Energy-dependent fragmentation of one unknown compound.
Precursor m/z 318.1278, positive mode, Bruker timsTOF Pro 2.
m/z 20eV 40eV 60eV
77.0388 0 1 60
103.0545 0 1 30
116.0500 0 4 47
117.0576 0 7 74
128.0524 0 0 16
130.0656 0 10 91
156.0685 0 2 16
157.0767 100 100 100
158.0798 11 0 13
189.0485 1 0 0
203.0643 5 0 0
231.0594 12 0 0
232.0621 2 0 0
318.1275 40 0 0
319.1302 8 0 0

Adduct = [M+H]+
Formula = C16H19N3O2S
Smiles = O=C(CSCc1ccn(-c2ccccc2)n1)N1CCOCC1
